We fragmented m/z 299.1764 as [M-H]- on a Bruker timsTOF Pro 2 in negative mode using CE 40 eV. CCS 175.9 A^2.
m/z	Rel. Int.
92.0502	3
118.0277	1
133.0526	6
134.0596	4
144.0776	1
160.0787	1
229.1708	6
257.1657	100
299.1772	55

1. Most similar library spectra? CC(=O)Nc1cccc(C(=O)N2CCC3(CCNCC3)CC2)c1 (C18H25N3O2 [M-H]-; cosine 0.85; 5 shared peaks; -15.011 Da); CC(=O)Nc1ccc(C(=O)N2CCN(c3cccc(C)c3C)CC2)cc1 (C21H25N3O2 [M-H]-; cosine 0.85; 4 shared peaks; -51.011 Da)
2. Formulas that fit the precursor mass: C18H24N2O2 (-0.3 ppm), C8H22F2N8O2 (+1.0 ppm), C13H25ClN6 (+2.5 ppm), C15H25FN2O3 (-4.1 ppm), C11H21FN8O (+4.8 ppm); 18 CHNOPSFCl formulas within 10 ppm
3. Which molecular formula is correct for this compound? C18H24N2O2
4. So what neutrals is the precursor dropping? C2H2O (ketene) to 257.1657
5. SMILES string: C12CCCCC1N(C(=O)c1cccc(NC(C)=O)c1)CCC2
